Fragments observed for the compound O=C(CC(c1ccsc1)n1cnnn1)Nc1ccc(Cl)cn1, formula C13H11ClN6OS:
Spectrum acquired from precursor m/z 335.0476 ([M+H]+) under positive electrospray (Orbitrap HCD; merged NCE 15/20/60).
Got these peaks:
big peaks (30-100%): m/z 265.0197, 137.0053
mid-size peaks (5-30%): m/z 247.0092, 223.0093, 130.0050, 129.0211, 109.0102
small peaks (0-5%): m/z 155.0005
